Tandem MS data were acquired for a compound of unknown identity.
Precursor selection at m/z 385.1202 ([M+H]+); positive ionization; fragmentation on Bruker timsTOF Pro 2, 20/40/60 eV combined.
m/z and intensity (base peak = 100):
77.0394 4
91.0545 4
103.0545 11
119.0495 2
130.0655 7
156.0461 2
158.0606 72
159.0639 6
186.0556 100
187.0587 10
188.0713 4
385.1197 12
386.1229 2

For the [M+H]+ case the neutral comes to 385.1202 - 1.0073 = 384.1129 Da.
formula_candidates=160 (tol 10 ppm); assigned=C20H17FN2O5; error=+2.0 ppm; rdbe=13
Fragments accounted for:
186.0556 C8H9FNO3+, loss of C12H9NO2
158.0606 C10H8NO+, loss of C10H10FNO4
130.0655 C9H8N+, loss of C11H10FNO5
103.0545 C8H7+, loss of C12H11FN2O5
91.0545 C7H7+, loss of C13H11FN2O5; benzyl/tropylium
We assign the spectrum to 3-(2,3-dihydro-1-benzofuran-5-yl)-N-(5-fluoro-2,4-dimethoxyphenyl)-1,2-oxazole-5-carboxamide, formula C20H17FN2O5, SMILES COc1cc(OC)c(NC(=O)c2cc(-c3ccc4c(c3)CCO4)no2)cc1F.
